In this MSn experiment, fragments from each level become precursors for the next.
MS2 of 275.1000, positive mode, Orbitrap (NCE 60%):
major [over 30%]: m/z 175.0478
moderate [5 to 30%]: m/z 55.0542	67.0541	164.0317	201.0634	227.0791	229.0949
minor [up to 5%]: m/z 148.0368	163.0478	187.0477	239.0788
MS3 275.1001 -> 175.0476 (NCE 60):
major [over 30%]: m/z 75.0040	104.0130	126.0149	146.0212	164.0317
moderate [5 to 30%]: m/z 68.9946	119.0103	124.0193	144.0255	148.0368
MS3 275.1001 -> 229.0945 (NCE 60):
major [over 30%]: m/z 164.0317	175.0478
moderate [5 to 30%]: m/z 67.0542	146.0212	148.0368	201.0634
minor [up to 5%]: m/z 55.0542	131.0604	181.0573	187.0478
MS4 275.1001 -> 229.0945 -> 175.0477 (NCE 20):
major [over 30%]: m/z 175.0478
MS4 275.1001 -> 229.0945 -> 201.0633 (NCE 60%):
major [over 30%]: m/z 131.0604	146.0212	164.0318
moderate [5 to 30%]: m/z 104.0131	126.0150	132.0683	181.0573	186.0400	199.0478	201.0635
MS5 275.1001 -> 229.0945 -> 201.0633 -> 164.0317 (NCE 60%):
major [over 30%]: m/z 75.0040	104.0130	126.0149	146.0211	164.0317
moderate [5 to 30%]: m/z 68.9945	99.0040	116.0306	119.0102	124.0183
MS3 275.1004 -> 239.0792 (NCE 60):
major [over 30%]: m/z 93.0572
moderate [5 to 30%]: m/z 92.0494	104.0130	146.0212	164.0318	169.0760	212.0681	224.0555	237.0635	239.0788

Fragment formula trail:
C12H14F3N2O2+ -(C5H8O2)-> C7H6F3N2+
C12H14F3N2O2+ -(CH2O2)-> C11H12F3N2+ -(C4H6)-> C7H6F3N2+
C12H14F3N2O2+ -(CH2O2)-> C11H12F3N2+ -(C2H4)-> C9H8F3N2+ -(FH4N)-> C9H4F2N+
C12H14F3N2O2+ -(H4O2)-> C12H10F3N2+
What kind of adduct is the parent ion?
[M+H]+
State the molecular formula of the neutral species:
C12H13F3N2O2
Propose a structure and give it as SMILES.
O=C(O)C1CCN(c2ccc(C(F)(F)F)cn2)CC1
